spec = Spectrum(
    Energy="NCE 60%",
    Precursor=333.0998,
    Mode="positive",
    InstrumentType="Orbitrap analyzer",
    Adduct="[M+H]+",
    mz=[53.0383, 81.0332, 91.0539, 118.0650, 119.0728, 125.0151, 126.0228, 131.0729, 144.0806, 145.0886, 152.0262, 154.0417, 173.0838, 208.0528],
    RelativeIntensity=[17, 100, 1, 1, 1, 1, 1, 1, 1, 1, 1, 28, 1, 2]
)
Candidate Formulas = C15H19ClF2N2S (-0.1 ppm), C17H17ClN2O3 (-0.7 ppm), C9H21ClN4O5S (+1.2 ppm), C9H19Cl2FN6O2 (-1.6 ppm), C11H20F3N2O2PS (-3.0 ppm); 37 CHNOPSFCl formulas within 5 ppm
Formula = C17H17ClN2O3
Smiles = C1(=O)CC(C(=O)NCc2ccco2)CN1c1ccc(C)c(Cl)c1
